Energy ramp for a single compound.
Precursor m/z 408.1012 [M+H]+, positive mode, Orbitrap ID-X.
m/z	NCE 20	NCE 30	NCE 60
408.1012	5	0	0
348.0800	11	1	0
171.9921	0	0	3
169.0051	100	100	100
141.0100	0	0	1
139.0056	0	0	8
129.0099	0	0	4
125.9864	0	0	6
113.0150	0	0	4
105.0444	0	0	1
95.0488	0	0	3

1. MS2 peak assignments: 348.0800 C18H16ClFNO3+, 169.0051 C8H6ClO2+
2. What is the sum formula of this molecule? C20H19ClFNO5
3. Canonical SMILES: COC(=O)C1CC(Oc2ccccc2F)CN1C(=O)c1cc(Cl)ccc1OC
